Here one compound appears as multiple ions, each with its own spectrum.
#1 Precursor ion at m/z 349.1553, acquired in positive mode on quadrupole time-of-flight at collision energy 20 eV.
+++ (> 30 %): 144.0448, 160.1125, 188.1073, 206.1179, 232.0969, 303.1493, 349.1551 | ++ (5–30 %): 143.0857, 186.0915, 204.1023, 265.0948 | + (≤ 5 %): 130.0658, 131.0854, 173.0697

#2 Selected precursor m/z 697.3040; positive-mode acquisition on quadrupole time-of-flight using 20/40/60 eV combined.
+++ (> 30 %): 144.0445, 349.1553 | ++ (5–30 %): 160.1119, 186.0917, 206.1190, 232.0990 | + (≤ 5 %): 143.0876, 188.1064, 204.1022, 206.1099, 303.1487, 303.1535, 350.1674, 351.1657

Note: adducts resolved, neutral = 348.1480 from 349.1553 as [M+H]+; 348.1484 from 697.3040 as [2M+H]+.
Proposed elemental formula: C21H20N2O3
Exercise: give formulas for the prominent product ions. from the [2M+H]+ precursor, 349.1553 C21H21N2O3+; 232.0990 C13H14NO3+; 206.1190 C12H16NO2+; 160.1119 C11H14N+; 144.0445 C9H6NO+
Annotated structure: O=C(c1cc2ccccc2[nH]1)N1CCC(C(=O)O)(c2ccccc2)CC1
What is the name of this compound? 1-(1H-indole-2-carbonyl)-4-phenylpiperidine-4-carboxylic acid
